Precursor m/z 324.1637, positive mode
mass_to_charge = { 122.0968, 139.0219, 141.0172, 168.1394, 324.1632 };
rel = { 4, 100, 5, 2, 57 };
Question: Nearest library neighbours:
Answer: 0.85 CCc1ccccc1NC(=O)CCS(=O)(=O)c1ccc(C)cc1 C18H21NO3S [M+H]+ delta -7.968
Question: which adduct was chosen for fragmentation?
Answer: [M+H]+
Question: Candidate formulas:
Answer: C17H25NO3S (+2.8 ppm), C14H24ClF2N3O (-3.6 ppm), C14H21N5O4 (-9.1 ppm); 25 CHNOPSFCl formulas within 10 ppm
Question: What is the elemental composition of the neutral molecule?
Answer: C17H25NO3S
Question: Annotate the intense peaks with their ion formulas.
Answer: 139.0219 C7H7OS+; 122.0968 C8H12N+
Question: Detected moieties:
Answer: amide; alcohol; piperidine; thiophene
Question: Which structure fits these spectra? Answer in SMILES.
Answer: CCOC1CC(O)C12CCN(C(=O)c1cc(C)sc1C)CC2
Question: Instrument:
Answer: Bruker timsTOF Pro 2
Question: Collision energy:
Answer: 20 eV
Question: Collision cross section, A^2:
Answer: 179.0
